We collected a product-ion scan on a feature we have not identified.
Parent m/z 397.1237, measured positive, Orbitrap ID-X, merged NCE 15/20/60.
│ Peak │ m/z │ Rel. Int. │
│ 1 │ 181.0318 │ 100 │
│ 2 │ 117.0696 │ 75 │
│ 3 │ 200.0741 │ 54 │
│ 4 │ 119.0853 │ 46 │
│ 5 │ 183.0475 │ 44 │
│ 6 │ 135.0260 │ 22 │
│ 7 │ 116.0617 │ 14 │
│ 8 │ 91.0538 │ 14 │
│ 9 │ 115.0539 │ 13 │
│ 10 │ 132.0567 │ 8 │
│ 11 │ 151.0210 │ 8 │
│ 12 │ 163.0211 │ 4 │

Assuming [M+NH4]+, what neutral mass results? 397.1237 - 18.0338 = 379.0899 Da.
Taking C18H21NO4S2 from the 70 candidates at 5 ppm (-3.5 ppm error, RDBE 9).
MS2 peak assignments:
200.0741 C9H14NO2S+, loss of C9H11NO2S
183.0475 C9H11O2S+, loss of C9H14N2O2S
181.0318 C9H9O2S+, loss of C9H16N2O2S
135.0260 C8H7S+, loss of C10H18N2O4S
119.0853 C9H11+, loss of C9H14N2O4S2
117.0696 C9H9+, loss of C9H16N2O4S2
116.0617 C9H8+, loss of C9H17N2O4S2
This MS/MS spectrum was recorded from Cc1ccc(CCS(=O)(=O)NC2CS(=O)(=O)Cc3ccccc32)cc1, which has the formula C18H21NO4S2.
